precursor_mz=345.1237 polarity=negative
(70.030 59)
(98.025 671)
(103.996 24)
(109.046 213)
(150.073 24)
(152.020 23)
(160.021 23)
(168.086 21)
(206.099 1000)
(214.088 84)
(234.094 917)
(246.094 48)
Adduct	[M-H]-
Neutral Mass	346.1304
Candidate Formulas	C17H22F3O2P (+0.1 ppm), C16H18F4N2O2 (+1.5 ppm), C15H23ClF4O2 (-3.7 ppm), C11H27N2O6PS (-5.1 ppm), C13H23ClN6OS (-9.5 ppm); 78 CHNOPSFCl formulas within 10 ppm
Formula	C16H18F4N2O2
Fragments	234.094 C13H13FNO2-; 214.088 C13H12NO2-; 109.046 C7H6F-; 98.025 C4H4NO2-; 70.030 C3H4NO-
Smiles	O=C(NCCCc1cccc(F)c1)C1CC(=O)N(CC(F)(F)F)C1
Instrument	Bruker timsTOF Pro 2
Collision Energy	40 eV
Ccs	180.4
